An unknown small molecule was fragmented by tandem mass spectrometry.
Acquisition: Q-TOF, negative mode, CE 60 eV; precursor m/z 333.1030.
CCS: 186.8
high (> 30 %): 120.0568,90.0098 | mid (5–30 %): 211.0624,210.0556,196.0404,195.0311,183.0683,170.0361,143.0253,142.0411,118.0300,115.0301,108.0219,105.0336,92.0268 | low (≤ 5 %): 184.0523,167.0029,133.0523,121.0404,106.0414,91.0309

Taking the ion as [M-H]-, the neutral mass is 333.1030 + 1.0073 = 334.1103 Da.
Of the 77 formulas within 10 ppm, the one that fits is C15H18N4O3S (+0.9 ppm, RDBE 9).
Key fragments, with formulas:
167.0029 C5H3N4OS-, loss of C10H14O2
133.0523 C6H5N4-, loss of C9H12O3S
120.0568 C6H6N3-, loss of C9H11NO3S
Putative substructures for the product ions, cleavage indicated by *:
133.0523 *Nc1nn(C)c(C)c1C#N
120.0568 *c1nn(C)c(C)c1C#N
The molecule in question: N-(4-cyano-1,5-dimethyl-1H-pyrazol-3-yl)-4-(propan-2-yloxy)benzene-1-sulfonamide (C15H18N4O3S), SMILES CC(C)Oc1ccc(S(=O)(=O)Nc2nn(C)c(C)c2C#N)cc1.
